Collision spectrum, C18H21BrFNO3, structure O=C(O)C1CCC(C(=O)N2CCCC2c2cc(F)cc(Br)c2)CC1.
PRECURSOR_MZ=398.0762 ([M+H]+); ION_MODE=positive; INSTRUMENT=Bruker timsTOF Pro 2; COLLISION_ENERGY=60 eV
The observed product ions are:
[79.0550,0.05]
[81.0707,0.14] <C6H9+>
[115.0550,0.03]
[127.0548,0.13]
[128.0622,0.08] <C10H8+>
[133.0453,0.18] <C9H6F+>
[146.0531,0.11] <C10H7F+>
[147.0609,0.86] <C10H8F+>
[148.0686,1.00] <C10H9F+>
[186.9557,0.07] <C7H5BrF+>
[226.9870,0.05] <C10H9BrF+>
[241.9980,0.02] <C10H10BrFN+>
Collision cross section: 183.9
